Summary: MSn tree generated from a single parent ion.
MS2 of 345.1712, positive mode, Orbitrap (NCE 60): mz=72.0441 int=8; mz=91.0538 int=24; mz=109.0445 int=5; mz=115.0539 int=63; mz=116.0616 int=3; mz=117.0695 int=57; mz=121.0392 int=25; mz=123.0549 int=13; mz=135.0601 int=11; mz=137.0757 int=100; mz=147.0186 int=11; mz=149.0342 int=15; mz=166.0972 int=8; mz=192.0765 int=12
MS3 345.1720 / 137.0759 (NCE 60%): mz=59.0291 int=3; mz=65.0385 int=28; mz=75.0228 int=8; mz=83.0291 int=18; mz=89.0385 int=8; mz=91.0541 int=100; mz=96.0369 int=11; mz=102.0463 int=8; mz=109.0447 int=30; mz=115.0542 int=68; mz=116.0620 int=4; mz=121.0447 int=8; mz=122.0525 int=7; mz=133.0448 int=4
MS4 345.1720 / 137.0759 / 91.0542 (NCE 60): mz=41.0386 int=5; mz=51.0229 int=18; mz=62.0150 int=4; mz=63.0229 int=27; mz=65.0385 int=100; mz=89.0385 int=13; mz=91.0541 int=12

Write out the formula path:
C18H22FN4O2+, minus C9H12N4O2 gives C9H10F+, minus C2H3F gives C7H7+
Question: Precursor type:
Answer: [M+H]+
Question: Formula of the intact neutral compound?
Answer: C18H21FN4O2
Question: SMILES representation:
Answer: Cc1cc(F)ccc1C(C)NC(=O)Nc1ccc(C(=O)N(C)C)cn1
Question: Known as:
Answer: 6-({[(1R)-1-(4-fluoro-2-methylphenyl)ethyl]carbamoyl}amino)-N,N-dimethylpyridine-3-carboxamide
